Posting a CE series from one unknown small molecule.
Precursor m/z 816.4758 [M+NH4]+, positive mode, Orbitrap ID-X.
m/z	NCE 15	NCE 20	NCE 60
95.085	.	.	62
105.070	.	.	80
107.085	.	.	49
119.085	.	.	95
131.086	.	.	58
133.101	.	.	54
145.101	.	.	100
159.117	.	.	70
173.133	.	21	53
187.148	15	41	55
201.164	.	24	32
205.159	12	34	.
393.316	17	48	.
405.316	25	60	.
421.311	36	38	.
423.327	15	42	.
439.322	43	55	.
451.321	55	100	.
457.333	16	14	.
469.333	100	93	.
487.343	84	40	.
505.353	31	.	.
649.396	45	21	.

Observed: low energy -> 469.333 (C30H45O4+) base peak; high energy -> 145.101 (C11H13+) base peak.
Formula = C41H66O15
Class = Lipids and lipid-like molecules > Prenol lipids > Terpene glycosides
Smiles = CC1(CO)CCC2(C(=O)OC3OC(CO)C(O)C(O)C3O)CCC3(C)C(=CCC4C5(C)CC(O)C(OC6OCC(O)C(O)C6O)C(C)(CO)C5CCC43C)C2C1
